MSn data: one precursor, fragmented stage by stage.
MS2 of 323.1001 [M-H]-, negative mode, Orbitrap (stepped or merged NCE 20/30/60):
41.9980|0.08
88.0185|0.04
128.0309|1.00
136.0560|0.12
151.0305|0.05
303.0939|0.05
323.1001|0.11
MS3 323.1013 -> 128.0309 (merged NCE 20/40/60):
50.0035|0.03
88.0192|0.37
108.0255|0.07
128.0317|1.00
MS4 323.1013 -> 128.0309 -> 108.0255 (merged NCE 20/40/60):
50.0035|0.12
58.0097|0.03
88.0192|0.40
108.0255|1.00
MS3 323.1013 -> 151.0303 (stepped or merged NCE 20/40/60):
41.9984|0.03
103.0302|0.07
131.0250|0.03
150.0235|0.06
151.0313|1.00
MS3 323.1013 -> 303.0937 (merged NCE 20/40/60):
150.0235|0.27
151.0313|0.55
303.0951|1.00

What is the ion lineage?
C16H14F3N2O2- -(C10H10FNO2)-> C6H4F2N- -(FH)-> C6H3FN-
C16H14F3N2O2- -(FH)-> C16H13F2N2O2-
Formula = C16H15F3N2O2
Smiles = COC(CNC(=O)Nc1c(F)cccc1F)c1cccc(F)c1
